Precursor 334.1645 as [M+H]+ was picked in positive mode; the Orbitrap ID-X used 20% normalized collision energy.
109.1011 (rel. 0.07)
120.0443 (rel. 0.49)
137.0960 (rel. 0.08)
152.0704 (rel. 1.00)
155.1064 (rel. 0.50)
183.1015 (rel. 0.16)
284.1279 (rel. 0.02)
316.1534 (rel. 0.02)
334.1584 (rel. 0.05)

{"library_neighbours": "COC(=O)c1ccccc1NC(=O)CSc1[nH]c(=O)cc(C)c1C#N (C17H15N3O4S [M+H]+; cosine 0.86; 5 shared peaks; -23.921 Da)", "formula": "C18H23NO5", "groups": "carboxylic acid, ester, amide, methoxy, benzene ring", "smiles": "COC(=O)c1ccccc1NC(=O)C1CCC(C)(C(=O)O)C1(C)C", "name": "Benzoic acid, 2-[(3-carboxy-2,2,3-trimethylcyclopentanecarbonyl)amino]-, methyl ester"}
